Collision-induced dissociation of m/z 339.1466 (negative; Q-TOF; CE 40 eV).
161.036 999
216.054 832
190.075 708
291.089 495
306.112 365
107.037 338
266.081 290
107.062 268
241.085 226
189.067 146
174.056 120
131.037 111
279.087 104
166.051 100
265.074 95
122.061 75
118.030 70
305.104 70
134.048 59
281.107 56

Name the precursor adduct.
[M-H]-
Monoisotopic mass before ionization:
340.1535
Formula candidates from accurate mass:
C18H20N4O3 (+1.0 ppm), C12H26Cl2N6O (-1.9 ppm), C13H29ClN4S2 (+4.9 ppm), C18H25FO3S (+8.9 ppm), C15H30ClO4P (-9.3 ppm); 51 CHNOPSFCl formulas within 10 ppm
Which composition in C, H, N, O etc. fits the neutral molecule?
C18H20N4O3
Deduce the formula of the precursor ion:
C18H19N4O3-
Peak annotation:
306.112 C17H14N4O2-, 291.089 C16H11N4O2-, 279.087 C15H11N4O2-, 190.075 C10H10N2O2-, 189.067 C10H9N2O2-, 174.056 C10H8NO2-, 161.036 C8H5N2O2-, 107.062 C6H7N2-
What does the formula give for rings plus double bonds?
11
Deduced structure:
COc1ccc(NC(=O)c2cc(C3CC3)[nH]n2)c(C(=O)NC2CC2)c1
